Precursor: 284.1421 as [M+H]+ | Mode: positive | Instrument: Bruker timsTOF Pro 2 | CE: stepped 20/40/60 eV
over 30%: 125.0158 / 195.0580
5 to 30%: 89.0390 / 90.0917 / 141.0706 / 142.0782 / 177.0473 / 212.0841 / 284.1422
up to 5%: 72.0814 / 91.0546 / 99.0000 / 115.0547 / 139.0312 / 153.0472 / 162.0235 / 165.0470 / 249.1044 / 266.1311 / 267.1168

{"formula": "C15H22ClNO2", "name": "4-(4-chlorophenyl)-N-(1-hydroxy-2-methylpropan-2-yl)-3-methylbutanamide", "smiles": "CC(C)(CO)NC(=O)CC(C)Cc1ccc(Cl)cc1"}
